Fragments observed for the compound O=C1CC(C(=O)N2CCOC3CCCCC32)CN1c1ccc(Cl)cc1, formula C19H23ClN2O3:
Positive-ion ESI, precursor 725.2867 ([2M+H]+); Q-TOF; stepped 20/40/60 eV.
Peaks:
363.1474  999 C19H24ClN2O3+; 224.1297  387 C12H18NO3+; 142.1251  33; 196.1331  31 C11H18NO2+; 197.1351  28
